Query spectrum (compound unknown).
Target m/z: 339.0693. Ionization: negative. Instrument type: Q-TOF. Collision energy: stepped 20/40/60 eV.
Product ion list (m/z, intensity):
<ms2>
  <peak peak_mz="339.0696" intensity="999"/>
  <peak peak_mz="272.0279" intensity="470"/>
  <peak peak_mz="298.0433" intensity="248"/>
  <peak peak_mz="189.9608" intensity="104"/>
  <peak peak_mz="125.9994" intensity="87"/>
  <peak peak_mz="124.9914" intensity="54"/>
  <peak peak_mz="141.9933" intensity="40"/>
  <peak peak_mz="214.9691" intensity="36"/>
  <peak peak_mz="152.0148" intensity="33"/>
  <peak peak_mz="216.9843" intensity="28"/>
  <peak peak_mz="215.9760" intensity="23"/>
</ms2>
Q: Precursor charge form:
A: [M-H]-
Q: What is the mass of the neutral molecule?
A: 340.0761
Q: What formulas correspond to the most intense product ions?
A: 298.0433 C12H13ClN3O2S-, 272.0279 C10H11ClN3O2S-, 189.9608 C5H3ClN2O2S-, 125.9994 C5H3ClN2-, 124.9914 C5H2ClN2-
Q: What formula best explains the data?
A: C14H17ClN4O2S
Q: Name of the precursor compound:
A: 3'-chloro-N-(1-cyanopropan-2-yl)-3,6-dihydro-2H-[1,2'-bipyridine]-5'-sulfonamide
Q: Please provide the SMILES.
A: CC(CC#N)NS(=O)(=O)c1cnc(N2CC=CCC2)c(Cl)c1
